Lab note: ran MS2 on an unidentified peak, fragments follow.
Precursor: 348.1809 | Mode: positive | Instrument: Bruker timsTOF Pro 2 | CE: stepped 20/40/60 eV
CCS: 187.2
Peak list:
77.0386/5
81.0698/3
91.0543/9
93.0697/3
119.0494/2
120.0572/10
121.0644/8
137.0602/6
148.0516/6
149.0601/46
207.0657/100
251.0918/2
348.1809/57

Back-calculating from [M+H]+, 348.1809 - 1.0073 yields a neutral mass of 347.1736 Da.
My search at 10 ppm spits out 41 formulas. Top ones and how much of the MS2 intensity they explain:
C12H25N7O3S -1.0 ppm, 100%
C19H25NO5 +1.0 ppm, 100%
C17H27F2NO2S +1.6 ppm, 100%
Equal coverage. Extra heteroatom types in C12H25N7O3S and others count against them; C19H25NO5 stands (+1.0 ppm, RDBE 8).
Fragment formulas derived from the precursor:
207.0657 C11H11O4+, loss of C8H15NO
149.0601 C9H9O2+, loss of C10H17NO3
121.0644 C8H9O+, loss of C11H17NO4
120.0572 C8H8O+, loss of C11H18NO4
91.0543 C7H7+, loss of C12H19NO5
Substructures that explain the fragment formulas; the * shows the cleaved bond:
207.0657 *C(=O)c1cc(C)c(OCC(=O)O)c(C)c1
149.0601 *Oc1c(C)cc(C(*)=O)cc1C
121.0644 *Oc1c(C)cc(*)cc1C
120.0572 *Oc1c(C)cc(*)cc1C
Annotation: Cc1cc(C(=O)N2CCOC3CCCCC32)cc(C)c1OCC(=O)O, C19H25NO5
Mirror-image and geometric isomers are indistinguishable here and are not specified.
